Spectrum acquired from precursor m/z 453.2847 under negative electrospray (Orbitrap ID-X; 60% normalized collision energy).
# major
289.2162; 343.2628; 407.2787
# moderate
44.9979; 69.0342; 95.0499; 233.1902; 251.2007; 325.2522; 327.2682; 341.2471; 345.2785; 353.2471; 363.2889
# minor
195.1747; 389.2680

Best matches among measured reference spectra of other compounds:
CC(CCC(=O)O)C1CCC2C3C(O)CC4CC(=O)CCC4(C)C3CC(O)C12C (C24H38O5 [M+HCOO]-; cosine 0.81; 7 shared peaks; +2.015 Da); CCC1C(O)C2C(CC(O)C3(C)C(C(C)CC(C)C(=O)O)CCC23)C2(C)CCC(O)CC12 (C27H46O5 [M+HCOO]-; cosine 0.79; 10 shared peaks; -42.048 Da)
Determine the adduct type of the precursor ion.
[M+HCOO]-
Formula:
C24H40O5
Determine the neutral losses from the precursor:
CH2O2 (formic acid from the adduct) to 407.2787
NP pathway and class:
Terpenoids / Steroids / Cholane steroids
Structure, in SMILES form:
CC(CCC(=O)O)C1CCC2C3C(O)CC4CC(O)CCC4(C)C3CC(O)C12C
Name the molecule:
cholic acid
Known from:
Homo sapiens, Caenorhabditis elegans
